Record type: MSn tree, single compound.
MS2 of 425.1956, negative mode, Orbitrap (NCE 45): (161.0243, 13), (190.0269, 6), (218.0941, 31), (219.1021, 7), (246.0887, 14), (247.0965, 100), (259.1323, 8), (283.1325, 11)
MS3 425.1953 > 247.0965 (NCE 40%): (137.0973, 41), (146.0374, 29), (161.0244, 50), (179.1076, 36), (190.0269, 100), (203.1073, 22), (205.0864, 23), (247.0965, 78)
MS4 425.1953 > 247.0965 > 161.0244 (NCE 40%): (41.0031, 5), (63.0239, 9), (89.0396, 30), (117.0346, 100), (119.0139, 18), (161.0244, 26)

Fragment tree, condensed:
C25H29O6- -(C11H14O2)-> C14H15O4- -(C5H10O)-> C9H5O3-
adduct	[M-H]-
formula	C25H30O6
smiles	CCCCCc1cc2cc(O)cc(Oc3c(O)cc(O)cc3CCCCC)c2c(=O)o1
